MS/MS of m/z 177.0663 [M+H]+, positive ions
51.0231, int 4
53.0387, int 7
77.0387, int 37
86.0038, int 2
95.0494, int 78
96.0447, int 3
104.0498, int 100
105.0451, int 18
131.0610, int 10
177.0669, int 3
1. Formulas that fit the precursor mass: C9H8N2O2 (+2.5 ppm), C6H9FN2O3 (-4.0 ppm)
2. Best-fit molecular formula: C9H8N2O2
3. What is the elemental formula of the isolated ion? C9H9N2O2+
4. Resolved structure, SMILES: c1n[nH]c2c(C(=O)O)cc(C)cc12
5. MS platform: Orbitrap ID-X
6. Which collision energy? NCE 60%
